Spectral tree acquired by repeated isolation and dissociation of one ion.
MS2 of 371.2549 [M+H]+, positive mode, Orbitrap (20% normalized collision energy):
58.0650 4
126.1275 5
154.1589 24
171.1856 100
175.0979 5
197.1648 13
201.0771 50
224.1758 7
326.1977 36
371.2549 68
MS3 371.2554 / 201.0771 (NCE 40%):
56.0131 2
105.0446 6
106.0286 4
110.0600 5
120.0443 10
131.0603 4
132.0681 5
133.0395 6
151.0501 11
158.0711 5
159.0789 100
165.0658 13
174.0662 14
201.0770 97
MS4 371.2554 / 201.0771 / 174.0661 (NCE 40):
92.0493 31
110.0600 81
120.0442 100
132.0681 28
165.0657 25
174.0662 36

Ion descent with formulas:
C20H31N6O+, minus C10H22N2 gives C10H9N4O+, minus CHN gives C9H8N3O+
What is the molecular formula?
C20H30N6O
Structure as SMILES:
CN(C)C(CNC(=O)NCc1ccc(-n2ccnc2)nc1)C1CCCCC1
